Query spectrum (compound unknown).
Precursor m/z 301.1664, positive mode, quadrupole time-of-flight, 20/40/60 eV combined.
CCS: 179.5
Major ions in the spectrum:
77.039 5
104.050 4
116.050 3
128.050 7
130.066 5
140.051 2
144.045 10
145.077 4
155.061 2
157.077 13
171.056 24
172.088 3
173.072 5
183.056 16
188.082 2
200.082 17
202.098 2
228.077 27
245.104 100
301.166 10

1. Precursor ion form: [M+H]+
2. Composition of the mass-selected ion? C16H21N4O2+
3. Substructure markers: 77.039 = phenyl
4. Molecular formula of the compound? C16H20N4O2
5. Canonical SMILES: c1ccc(-c2nn(CC(=O)NC(C)(C)C)cc2C(N)=O)cc1
